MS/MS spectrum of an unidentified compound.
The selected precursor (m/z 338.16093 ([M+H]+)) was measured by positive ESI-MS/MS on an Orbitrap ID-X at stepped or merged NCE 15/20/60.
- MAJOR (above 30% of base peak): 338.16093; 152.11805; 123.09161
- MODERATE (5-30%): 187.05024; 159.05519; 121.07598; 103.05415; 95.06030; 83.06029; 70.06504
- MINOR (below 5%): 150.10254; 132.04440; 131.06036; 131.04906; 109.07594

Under [M+H]+, neutral M equals 338.16093 - 1.0073 = 337.1537 Da.
Neutral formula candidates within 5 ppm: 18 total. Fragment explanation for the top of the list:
C18H19N5O2 -0.7 ppm, 100%
C9H21FN9O2P -1.0 ppm, 89%
C15H20FN5O3 -4.0 ppm, 100%
Equal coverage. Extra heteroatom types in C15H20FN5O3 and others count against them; C18H19N5O2 stands (-0.7 ppm, RDBE 12).
Fragments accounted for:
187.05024 C10H7N2O2+, loss of C8H13N3
159.05519 C9H7N2O+, loss of C9H13N3O
152.11805 C8H14N3+, loss of C10H6N2O2
123.09161 C7H11N2+, loss of C11H9N3O2
121.07598 C7H9N2+, loss of C11H11N3O2
109.07594 C6H9N2+, loss of C12H11N3O2
95.06030 C5H7N2+, loss of C13H13N3O2
83.06029 C4H7N2+, loss of C14H13N3O2
70.06504 C4H8N+, loss of C14H12N4O2; pyrrolinium (proline/pyrrolidine immonium)
Matched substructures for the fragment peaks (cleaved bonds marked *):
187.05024 *C(=O)Cc1n[nH]c(=O)c2ccccc12
159.05519 *Cc1n[nH]c(=O)c2ccccc12
152.11805 *N1CCC(c2nccn2C)C1
95.06030 *C(*)c1nccn1C
Formula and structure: C18H19N5O2; Cn1ccnc1C1CCN(C(=O)Cc2n[nH]c(=O)c3ccccc23)C1
